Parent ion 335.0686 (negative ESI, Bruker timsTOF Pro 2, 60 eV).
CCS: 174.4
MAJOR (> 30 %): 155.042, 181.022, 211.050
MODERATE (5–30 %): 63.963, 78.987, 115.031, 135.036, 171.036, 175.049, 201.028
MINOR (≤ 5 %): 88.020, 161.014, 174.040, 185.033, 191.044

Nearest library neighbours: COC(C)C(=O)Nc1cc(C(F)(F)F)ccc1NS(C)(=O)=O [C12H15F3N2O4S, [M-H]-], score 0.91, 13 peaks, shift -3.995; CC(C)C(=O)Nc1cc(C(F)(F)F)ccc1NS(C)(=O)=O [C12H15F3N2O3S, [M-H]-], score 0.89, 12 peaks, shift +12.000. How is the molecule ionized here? [M-H]-. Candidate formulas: C13H15F3N2O3S (+1.0 ppm), C16H14F2N2O2S (+4.4 ppm), C13H13ClN6O3 (+6.3 ppm), C13H12F4N2O4 (+7.6 ppm); 105 CHNOPSFCl formulas within 10 ppm. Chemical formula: C13H15F3N2O3S. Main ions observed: 211.050 C10H6F3N2-, 201.028 C8H4F3N2O-, 181.022 C8H3F2N2O-, 175.049 C7H6F3N2-, 155.042 C7H5F2N2-. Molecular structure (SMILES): O=C(Nc1cc(C(F)(F)F)ccc1NS(C)(=O)=O)C1CCC1. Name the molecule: N-[2-methanesulfonamido-5-(trifluoromethyl)phenyl]cyclobutanecarboxamide.
